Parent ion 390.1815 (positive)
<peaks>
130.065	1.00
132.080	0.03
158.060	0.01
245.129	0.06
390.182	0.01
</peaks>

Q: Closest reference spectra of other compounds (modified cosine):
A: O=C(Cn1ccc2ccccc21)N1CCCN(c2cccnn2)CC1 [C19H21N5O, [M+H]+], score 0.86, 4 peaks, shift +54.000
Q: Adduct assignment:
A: [M+H]+
Q: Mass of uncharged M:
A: 389.1739
Q: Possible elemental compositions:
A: C23H23N3O3 (+0.7 ppm), C10H22F3N9O4 (-1.2 ppm), C16H29ClN5O2P (-1.3 ppm), C15H27N5O5S (+2.4 ppm), C12H26ClF2N7O3 (-3.0 ppm); 44 CHNOPSFCl formulas within 5 ppm
Q: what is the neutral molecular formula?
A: C23H23N3O3
Q: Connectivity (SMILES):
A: C(C(=O)N1CC(CC2COCC(=O)N2)c2ccccc21)n1ccc2ccccc21
Q: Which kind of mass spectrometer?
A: Orbitrap ID-X
Q: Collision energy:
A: NCE 30
